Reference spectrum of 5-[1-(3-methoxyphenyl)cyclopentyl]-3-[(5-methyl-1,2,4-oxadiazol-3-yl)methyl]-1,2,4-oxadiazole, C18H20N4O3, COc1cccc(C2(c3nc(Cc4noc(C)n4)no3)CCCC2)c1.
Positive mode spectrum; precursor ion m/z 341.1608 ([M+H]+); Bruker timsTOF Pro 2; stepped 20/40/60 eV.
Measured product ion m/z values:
# MZ  Rel. Int.  Annotation
77.0393  3  C6H5+
91.0549  13  C7H7+
121.0658  100  C8H9O+
167.0571  2  C6H7N4O2+
175.1129  76  C12H15O+
341.1613  84  C18H21N4O3+
CCS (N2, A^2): 178.3
